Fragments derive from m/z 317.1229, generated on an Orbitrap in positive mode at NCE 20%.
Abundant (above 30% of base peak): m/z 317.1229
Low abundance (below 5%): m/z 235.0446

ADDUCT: [M+H]+
CANDIDATE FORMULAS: C12H22F2O5S (+0.1 ppm), C9H25N4O2PS2 (-0.1 ppm), C16H17FN4S (-0.5 ppm), C15H19ClF2N2O (+0.7 ppm); 27 CHNOPSFCl formulas within 5 ppm
FORMULA: C16H17FN4S
SMILES: Fc1ccc(Cc2nnc3sc(C4CCCCC4)nn23)cc1
